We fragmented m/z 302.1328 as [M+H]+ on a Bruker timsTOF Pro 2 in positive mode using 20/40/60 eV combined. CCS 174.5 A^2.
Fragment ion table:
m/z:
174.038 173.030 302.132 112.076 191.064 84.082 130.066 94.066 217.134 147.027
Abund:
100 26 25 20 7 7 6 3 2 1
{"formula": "C16H19N3OS", "smiles": "O=C(NC(c1ccccc1)c1nccs1)C1CCNCC1"}
